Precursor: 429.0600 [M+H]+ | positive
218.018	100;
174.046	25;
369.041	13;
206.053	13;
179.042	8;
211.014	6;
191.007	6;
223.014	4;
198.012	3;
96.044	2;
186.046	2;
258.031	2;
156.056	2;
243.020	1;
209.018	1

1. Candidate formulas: C18H10F6N4S (-0.7 ppm), C11H10F5N8O3P (-1.5 ppm), C13H13F4N4O6P (+4.3 ppm); 163 CHNOPSFCl formulas within 5 ppm
2. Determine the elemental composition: C18H10F6N4S
3. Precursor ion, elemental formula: C18H11F6N4S+
4. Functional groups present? aniline nitrogen; benzene ring; pyridine; imidazole; thiazole; trifluoromethyl
5. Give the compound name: Antitumor Compound 1
6. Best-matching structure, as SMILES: FC(F)(F)c1ccc(Nc2nc(-c3c(C(F)(F)F)nc4ccccn34)cs2)cc1
7. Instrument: Orbitrap ID-X
8. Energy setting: NCE 60
